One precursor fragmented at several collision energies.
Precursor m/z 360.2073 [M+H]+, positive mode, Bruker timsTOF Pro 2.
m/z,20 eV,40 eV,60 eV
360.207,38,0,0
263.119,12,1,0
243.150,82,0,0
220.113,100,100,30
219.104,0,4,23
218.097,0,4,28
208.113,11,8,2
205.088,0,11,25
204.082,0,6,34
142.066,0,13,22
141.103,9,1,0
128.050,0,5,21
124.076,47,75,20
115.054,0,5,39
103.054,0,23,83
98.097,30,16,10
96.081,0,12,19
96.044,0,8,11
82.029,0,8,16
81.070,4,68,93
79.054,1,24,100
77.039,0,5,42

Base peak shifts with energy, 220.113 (C16H14N+) first, then 79.054 (C6H7+) at the top of the ramp.
Q: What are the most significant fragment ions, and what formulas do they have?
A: 263.119 C17H15N2O+, 243.150 C15H19N2O+, 220.113 C16H14N+, 219.104 C16H13N+, 218.097 C16H12N+, 208.113 C15H14N+, 205.088 C15H11N+, 204.082 C15H10N+
Q: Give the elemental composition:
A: C23H25N3O
Q: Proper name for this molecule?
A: N-[2-(1H-indol-3-yl)-2-phenylethyl]-5-azaspiro[2.4]heptane-5-carboxamide
Q: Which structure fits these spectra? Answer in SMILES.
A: O=C(NCC(c1ccccc1)c1c[nH]c2ccccc12)N1CCC2(CC2)C1
